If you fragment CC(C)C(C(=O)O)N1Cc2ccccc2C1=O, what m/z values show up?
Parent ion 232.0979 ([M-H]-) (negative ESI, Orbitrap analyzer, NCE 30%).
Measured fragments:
> 30 %: [41.9981 [CNO-],188.1076 [C12H14NO-]]
5–30 %: [91.0548 [C7H7-],170.0972 [C12H12N-]]
≤ 5 %: [120.0449 [C7H6NO-],144.0450 [C9H6NO-],186.0922 [C12H12NO-]]
